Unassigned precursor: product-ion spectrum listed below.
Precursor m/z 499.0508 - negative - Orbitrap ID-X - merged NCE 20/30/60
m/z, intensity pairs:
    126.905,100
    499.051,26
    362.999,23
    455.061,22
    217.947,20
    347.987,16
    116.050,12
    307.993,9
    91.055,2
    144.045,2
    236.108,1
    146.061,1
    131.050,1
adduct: [M-H]-
fragments: 455.061 C22H20IN2O-; 362.999 C15H12IN2O-; 347.987 C15H11INO-; 217.947 C6H5IN-; 126.905 I-
diagnostic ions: 126.905 = iodide
formula: C23H21IN2O3
smiles: O=C(O)c1cc(I)ccc1NC(=O)C(Cc1ccccc1)NCc1ccccc1
